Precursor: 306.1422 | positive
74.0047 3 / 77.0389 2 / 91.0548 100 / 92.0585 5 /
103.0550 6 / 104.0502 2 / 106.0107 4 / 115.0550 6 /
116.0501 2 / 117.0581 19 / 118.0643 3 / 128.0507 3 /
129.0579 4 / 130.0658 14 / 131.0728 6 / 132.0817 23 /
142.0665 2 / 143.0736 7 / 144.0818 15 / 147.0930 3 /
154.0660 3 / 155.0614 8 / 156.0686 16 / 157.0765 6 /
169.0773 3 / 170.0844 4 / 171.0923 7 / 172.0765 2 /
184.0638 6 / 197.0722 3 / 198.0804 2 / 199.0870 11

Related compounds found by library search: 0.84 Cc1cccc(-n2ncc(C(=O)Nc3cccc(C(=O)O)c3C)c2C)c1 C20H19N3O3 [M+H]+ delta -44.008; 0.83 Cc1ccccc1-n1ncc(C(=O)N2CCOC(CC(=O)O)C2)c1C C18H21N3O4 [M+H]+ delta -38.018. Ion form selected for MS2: [M+H]+. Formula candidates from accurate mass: C18H21ClFN (+0.9 ppm), C16H17F2N3O (+3.1 ppm), C10H19N5O6 (+4.6 ppm), C8H21F2N5O3S (+5.3 ppm); 25 CHNOPSFCl formulas within 10 ppm. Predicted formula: C16H17F2N3O. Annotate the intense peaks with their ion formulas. 199.0870 C12H11N2O+; 156.0686 C10H8N2+; 117.0581 C5H8FNO+. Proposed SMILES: Cc1ccccc1-n1ncc(C(=O)N2CCC2C(F)F)c1C. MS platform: Bruker timsTOF Pro 2. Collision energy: 60 eV. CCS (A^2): 168.9.
